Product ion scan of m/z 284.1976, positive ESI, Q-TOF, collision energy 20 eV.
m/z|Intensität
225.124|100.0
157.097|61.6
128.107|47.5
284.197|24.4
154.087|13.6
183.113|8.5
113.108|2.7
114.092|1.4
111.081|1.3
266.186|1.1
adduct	[M+H]+
formula	C14H25N3O3
precursor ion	C14H26N3O3+
fragments	225.124 C11H17N2O3+, 183.113 C9H15N2O2+, 157.097 C7H13N2O2+, 154.087 C8H12NO2+, 128.107 C7H14NO+
smiles	CCCNC(=O)CCNC(=O)N1CCC2(CCOC2)C1
